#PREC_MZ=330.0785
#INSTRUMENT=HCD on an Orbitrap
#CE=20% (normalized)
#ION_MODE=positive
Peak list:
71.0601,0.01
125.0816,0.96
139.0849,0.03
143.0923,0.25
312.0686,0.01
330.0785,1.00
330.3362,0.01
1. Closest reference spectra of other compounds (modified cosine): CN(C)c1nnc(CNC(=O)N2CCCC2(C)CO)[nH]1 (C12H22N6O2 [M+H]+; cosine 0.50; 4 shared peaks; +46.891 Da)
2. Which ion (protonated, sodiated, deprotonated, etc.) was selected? [M+H]+
3. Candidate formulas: C12H16ClN5O2S (-0.3 ppm), C10H12FN7O3S (+1.8 ppm), C7H16ClF4N5OS (+3.7 ppm), C15H9F2N5O2 (-3.7 ppm); 40 CHNOPSFCl formulas within 5 ppm
4. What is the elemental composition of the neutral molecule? C12H16ClN5O2S
5. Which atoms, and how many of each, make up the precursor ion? C12H17ClN5O2S+
6. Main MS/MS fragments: 125.0816 C5H9N4+
7. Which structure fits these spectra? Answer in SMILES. Cc1cc(S(=O)(=O)NCc2nc(N(C)C)n[nH]2)ccc1Cl
